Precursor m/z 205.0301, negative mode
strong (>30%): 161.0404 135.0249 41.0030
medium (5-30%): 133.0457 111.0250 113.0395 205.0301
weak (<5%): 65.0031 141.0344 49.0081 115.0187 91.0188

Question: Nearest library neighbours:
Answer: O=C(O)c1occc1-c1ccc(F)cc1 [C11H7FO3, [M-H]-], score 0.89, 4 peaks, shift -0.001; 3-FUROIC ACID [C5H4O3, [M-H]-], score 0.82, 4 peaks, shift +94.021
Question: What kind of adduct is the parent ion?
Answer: [M-H]-
Question: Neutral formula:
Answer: C11H7FO3
Question: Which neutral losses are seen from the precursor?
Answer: CO2 (carbon dioxide) to 161.0404
Question: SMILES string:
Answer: O=C(O)c1cc(F)ccc1-c1ccoc1
Question: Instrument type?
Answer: Orbitrap ID-X, MSn scans merged into one pseudo-MS2
Question: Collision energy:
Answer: stepped or merged NCE 15/20/40/60
